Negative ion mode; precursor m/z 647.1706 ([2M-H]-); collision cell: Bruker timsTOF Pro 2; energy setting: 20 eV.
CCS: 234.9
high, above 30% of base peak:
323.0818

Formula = C13H16N4O4S
Precursor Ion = C26H31N8O8S2-
Fragments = 323.0818 C13H15N4O4S-
